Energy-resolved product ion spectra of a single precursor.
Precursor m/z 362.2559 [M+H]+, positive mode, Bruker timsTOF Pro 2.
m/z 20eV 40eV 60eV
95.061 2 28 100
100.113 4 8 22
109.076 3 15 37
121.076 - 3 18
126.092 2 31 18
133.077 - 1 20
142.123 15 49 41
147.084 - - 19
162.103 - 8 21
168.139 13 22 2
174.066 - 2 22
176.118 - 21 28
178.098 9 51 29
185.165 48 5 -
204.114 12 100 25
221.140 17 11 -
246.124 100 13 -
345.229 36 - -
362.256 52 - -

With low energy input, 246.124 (C13H16N3O2+) is the prominent product ion; with high energy input, 95.061 (C5H7N2+) is.
- Assign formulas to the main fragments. 345.229 C19H29N4O2+, 246.124 C13H16N3O2+, 221.140 C11H17N4O+, 204.114 C11H14N3O+, 185.165 C10H21N2O+, 178.098 C9H12N3O+, 176.118 C10H14N3+, 174.066 C9H8N3O+
- Elemental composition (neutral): C19H31N5O2
- Molecular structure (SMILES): O=C(CC(C)NC1CCC(=O)NC1c1cnn(C)c1)N1CCCCCC1
